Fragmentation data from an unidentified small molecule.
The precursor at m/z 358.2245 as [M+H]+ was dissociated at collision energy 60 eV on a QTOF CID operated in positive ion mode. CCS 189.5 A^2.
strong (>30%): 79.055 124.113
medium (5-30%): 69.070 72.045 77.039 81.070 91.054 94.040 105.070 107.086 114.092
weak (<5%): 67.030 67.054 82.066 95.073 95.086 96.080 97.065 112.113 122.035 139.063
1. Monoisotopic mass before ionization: 357.2165
2. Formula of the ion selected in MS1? C19H28N5O2+
3. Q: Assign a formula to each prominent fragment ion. 124.113 C8H14N+; 94.040 C4H4N3+; 79.055 C6H7+
4. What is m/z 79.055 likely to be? C6H7+
5. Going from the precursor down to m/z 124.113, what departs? C11H14N4O2
6. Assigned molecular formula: C19H27N5O2
7. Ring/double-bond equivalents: 9
8. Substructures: amide, aniline nitrogen, pyrrolidine
9. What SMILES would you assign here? CC1CC(C(=O)N2CCC(NC(=O)c3nccnc3N)C23CCCC3)C1
